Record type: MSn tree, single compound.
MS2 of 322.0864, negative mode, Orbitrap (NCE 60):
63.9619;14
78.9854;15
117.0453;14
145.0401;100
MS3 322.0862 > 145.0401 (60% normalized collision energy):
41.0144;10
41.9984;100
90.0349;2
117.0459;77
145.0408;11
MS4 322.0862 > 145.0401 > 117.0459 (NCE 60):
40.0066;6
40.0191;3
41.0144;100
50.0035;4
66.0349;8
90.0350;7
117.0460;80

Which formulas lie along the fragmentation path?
C14H16N3O4S- -(C6H11NO3S)-> C8H5N2O- -(CO)-> C7H5N2-
Adduct: [M-H]-
Formula: C14H17N3O4S
Smiles: CS(=O)(=O)C1CCN(C(=O)Cn2c(=O)[nH]c3ccccc32)C1
